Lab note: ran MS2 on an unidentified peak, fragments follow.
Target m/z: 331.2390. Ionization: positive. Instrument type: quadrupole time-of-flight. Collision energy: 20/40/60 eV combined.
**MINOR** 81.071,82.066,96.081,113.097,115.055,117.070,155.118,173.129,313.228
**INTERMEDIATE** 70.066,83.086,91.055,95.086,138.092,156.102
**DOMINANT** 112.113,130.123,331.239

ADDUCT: [M+H]+
FORMULA: C20H30N2O2
SMILES: CC1(C)CN(C(=O)NC2CCCC(c3ccccc3)C2)CCC1O
